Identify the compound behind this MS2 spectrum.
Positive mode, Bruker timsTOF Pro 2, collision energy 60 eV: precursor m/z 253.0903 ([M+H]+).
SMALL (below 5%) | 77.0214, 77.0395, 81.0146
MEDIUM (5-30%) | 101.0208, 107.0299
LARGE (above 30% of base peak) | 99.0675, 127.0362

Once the [M+H]+ adduct is accounted for, M = 253.0903 - 1.0073 = 252.0830 Da.
Formula: C11H10F2N4O, +3.0 ppm, RDBE 8 (one of 18 candidates at 10 ppm).
Breaking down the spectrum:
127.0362 C7H5F2+, loss of C4H6N4O
99.0675 C3H7N4+, loss of C8H4F2O
Match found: C11H10F2N4O / c1(F)cc(F)ccc1CC(=O)Nc1nncn1C
